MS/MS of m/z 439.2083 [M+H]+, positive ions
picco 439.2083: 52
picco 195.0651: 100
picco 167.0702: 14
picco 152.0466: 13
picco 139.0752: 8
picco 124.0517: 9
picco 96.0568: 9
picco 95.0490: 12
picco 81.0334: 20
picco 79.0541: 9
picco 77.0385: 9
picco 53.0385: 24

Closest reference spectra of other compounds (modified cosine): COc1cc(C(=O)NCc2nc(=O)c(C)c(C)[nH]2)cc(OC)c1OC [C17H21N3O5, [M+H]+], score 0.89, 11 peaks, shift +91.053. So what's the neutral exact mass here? 438.2016. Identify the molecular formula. C22H26N6O4. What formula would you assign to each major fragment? 195.0651 C10H11O4+, 167.0702 C9H11O3+, 152.0466 C8H8O3+, 81.0334 C5H5O+, 53.0385 C4H5+. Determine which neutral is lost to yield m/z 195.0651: C12H16N6. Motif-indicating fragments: 77.0385 = phenyl. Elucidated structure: COc1cc(C(=O)N2CC3CN(c4ncnc5c4ncn5C)CC3C2)cc(OC)c1OC. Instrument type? Orbitrap ID-X, MSn scans merged into one pseudo-MS2. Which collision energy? merged NCE 20/30/40/60.
